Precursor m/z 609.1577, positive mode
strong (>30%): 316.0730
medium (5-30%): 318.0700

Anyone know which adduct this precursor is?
[2M+Na]+
What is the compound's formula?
C13H15N3O3S
Give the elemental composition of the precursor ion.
C26H30N6NaO6S2+
Write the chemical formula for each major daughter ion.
316.0730 C13H15N3NaO3S+
MS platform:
Bruker timsTOF Pro 2
Collision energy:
20 eV
Collision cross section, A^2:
246.7
